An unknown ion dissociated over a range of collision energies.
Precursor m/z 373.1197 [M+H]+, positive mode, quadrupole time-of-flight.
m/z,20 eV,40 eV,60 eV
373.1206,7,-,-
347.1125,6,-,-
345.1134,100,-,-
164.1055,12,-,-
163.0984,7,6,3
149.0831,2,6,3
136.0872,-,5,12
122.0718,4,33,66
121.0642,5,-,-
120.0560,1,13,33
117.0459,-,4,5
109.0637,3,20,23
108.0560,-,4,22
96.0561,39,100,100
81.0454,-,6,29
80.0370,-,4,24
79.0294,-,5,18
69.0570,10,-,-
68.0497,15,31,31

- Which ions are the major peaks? 136.0872 C7H10N3+, 122.0718 C6H8N3+, 120.0560 C6H6N3+, 108.0560 C5H6N3+, 96.0561 C4H6N3+, 81.0454 C4H5N2+, 80.0370 C4H4N2+, 79.0294 C4H3N2+
- Formula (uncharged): C15H16N8O2S
- SMILES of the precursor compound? O=S(=O)(c1cccc(-n2cnnn2)c1)N1CCN(c2cnccn2)CC1
